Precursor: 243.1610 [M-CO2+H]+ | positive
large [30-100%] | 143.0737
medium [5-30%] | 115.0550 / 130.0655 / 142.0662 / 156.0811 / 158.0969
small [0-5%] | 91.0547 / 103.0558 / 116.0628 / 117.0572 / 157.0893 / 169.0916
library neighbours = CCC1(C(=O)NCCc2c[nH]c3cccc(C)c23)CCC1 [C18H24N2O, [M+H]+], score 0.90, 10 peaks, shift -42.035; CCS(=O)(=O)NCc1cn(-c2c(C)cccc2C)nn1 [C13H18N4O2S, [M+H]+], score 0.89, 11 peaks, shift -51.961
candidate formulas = C15H18N4O2 (+2.0 ppm), C11H23FO7 (+2.7 ppm), C9H20F2N4O4 (-6.0 ppm); 23 CHNOPSFCl formulas within 10 ppm
formula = C15H18N4O2
diagnostic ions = 91.0547 = benzyl/tropylium
smiles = CCN1CCc2c(cccc2-n2nnc(C(=O)O)c2C)C1
instrument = Bruker timsTOF Pro 2
collision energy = 40 eV
